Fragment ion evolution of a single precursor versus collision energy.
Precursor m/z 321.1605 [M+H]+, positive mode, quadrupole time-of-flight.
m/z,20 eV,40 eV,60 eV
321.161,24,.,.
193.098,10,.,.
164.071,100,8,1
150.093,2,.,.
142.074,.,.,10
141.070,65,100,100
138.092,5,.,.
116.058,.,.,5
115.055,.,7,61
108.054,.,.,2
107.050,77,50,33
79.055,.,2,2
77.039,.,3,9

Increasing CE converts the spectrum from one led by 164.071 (C9H10NO2+) to one led by 141.070 (C11H9+).
formula	C20H20N2O2
smiles	CN(Cc1cccc(O)c1)C(=O)NCc1cccc2ccccc12
name	3-[(3-hydroxyphenyl)methyl]-3-methyl-1-[(naphthalen-1-yl)methyl]urea
